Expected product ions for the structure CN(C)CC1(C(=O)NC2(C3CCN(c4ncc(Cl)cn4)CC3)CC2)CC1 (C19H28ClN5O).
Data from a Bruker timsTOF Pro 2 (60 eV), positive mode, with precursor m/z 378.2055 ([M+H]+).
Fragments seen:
{"mz_array": [79.0541, 83.0500, 91.0542, 112.9902, 130.0167, 140.0012, 142.0172, 156.0332, 168.0323, 194.0493, 208.0427], "intensity_array": [17, 8, 10, 62, 17, 59, 100, 10, 75, 18, 7]}
CCS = 191.9
